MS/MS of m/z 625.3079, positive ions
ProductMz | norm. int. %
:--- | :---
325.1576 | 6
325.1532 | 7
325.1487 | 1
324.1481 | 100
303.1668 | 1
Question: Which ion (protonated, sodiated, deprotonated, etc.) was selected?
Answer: [2M+Na]+
Question: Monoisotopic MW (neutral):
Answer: 301.1590
Question: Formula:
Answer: C17H20FN3O
Question: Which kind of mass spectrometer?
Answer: Bruker timsTOF Pro 2
Question: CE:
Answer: 40 eV
Question: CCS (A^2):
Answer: 245.9
